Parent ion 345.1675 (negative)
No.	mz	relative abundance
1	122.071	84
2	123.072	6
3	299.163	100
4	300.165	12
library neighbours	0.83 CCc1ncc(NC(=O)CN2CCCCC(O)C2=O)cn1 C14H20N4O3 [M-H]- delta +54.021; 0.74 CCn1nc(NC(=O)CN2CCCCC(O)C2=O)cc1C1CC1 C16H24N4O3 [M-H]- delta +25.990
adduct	[M+HCOO]-
formula	C15H20N6O
fragments	299.163 C15H19N6O-, 122.071 C6H8N3-
rdbe	9
smiles	CCc1ncc(NC(=O)Nc2cnn(C3CCCC3)c2)cn1
instrument	Bruker timsTOF Pro 2
collision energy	20 eV
ccs	265.7
